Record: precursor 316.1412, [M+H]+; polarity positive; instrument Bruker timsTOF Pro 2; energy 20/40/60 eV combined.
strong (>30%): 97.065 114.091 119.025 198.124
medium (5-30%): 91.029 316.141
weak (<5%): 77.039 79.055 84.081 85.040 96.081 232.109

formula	C15H17N5O3
smiles	Cc1noc(C(NC(=O)c2ccc(C#N)[nH]2)C2CCOCC2)n1
